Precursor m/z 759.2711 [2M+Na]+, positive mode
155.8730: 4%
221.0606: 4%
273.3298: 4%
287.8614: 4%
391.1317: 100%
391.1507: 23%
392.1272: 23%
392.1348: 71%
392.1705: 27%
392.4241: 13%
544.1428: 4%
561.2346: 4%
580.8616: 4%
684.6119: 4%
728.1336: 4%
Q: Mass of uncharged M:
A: 368.1406
Q: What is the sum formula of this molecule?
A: C17H24N2O5S
Q: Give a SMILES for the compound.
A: CN(C)C(=O)c1cccc(S(=O)(=O)NCC2CCC(C(=O)O)CC2)c1
Q: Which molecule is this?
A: (1r,4r)-4-{[3-(dimethylcarbamoyl)benzenesulfonamido]methyl}cyclohexane-1-carboxylic acid
Q: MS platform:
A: Bruker timsTOF Pro 2
Q: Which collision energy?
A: 20/40/60 eV combined
Q: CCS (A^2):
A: 262.3
